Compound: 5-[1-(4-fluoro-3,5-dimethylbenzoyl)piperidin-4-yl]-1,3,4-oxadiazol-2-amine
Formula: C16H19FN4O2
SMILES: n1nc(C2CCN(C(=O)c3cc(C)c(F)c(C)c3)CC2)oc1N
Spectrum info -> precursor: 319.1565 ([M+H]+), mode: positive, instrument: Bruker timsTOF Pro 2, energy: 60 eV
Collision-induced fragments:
mass	Abundance	ion
77.0393	43
95.0299	2
97.0453	10
101.0396	2
102.0469	5
103.0549	56
121.0453	4	C8H6F+
123.0609	100	C8H8F+
151.0572	29	C9H8FO+
Collision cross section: 176.5
